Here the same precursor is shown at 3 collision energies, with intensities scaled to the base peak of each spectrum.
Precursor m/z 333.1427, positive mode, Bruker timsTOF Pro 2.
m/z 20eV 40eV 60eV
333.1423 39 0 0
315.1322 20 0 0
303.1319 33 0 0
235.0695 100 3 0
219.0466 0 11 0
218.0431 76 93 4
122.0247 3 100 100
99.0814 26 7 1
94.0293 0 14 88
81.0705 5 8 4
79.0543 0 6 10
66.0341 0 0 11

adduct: [M+H]+
fragments: 315.1322 C15H18F3N2O2+; 303.1319 C14H18F3N2O2+; 235.0695 C9H10F3N2O2+; 218.0431 C9H7F3NO2+; 99.0814 C6H11O+; 79.0543 C6H7+; 66.0341 C4H4N+
formula: C15H19F3N2O3
smiles: CC(Oc1ncccc1C(=O)NCC1(CCO)CC1)C(F)(F)F
